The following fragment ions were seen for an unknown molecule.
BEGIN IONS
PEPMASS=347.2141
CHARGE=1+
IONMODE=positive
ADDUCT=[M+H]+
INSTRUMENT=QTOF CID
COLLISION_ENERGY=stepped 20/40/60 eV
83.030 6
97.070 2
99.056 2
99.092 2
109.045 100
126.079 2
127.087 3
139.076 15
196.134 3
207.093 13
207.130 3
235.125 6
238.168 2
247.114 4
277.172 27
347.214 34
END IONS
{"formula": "C20H27FN2O2", "groups": "amide; tertiary amine; benzene ring; aryl fluoride", "smiles": "N1(Cc2ccc(F)cc2)CCCN(C(=O)C2CCOC2C(=C)C)CC1"}
